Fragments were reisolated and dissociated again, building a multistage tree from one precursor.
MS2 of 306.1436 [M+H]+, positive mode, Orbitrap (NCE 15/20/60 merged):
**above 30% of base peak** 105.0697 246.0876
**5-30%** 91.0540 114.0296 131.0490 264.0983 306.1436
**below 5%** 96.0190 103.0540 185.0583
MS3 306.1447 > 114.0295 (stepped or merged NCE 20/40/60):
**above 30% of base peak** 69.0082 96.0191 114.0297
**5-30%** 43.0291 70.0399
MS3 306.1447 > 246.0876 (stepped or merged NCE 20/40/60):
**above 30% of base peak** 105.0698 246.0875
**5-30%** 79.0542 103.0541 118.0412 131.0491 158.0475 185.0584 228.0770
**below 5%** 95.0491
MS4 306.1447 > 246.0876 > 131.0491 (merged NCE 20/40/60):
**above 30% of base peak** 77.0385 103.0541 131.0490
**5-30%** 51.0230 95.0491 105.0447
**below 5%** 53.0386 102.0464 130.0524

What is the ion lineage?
C15H20N3O4+ -(C12H16O2)-> C3H4N3O2+
C15H20N3O4+ -(C3H8O)-> C12H12N3O3+ -(C3H5N3O2)-> C9H7O+
FORMULA	C15H19N3O4
SMILES	COc1ccccc1C(O)Cn1cnc(C(=O)OC(C)C)n1
